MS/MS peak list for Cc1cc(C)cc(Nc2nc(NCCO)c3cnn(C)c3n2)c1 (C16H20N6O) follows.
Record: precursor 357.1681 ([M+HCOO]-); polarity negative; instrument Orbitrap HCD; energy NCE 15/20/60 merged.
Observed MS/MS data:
{"peaks": [[44.998, 0.10], [121.051, 0.03], [145.076, 0.99], [267.135, 0.02, "C14H15N6-"], [311.163, 1.00]]}
